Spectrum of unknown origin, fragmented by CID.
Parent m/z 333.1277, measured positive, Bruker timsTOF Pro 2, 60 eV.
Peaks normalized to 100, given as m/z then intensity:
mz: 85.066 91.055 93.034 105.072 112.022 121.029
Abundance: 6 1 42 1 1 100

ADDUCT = [M+H]+
NEUTRAL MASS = 332.1195
PRECURSOR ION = C17H21N2O3S+
FRAGMENTS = 121.029 C7H5O2+, 93.034 C6H5O+, 85.066 C5H9O+
FORMULA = C17H20N2O3S
RDBE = 9
GROUPS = amide, benzene ring, thiazole
SMILES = C1CCOC1COc1ccc(C(=O)NCc2nc(C)cs2)cc1
